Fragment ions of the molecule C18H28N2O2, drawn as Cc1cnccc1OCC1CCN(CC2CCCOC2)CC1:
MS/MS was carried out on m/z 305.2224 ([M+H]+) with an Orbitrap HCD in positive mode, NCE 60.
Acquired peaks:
+++ > 30 % | 81.0697 [C6H9+]; 98.0963 [C6H12N+]; 110.0963 [C7H12N+]; 196.1696 [C12H22NO+]; 219.1495 [C13H19N2O+]
++ 5–30 % | 41.0386 [C3H5+]; 43.0178 [C2H3O+]; 55.0541 [C4H7+]; 57.0334 [C3H5O+]; 69.0697 [C5H9+]; 79.0540 [C6H7+]; 82.0649 [C5H8N+]; 96.0806 [C6H10N+]; 112.1119 [C7H14N+]; 176.1071 [C11H14NO+]; 217.0889
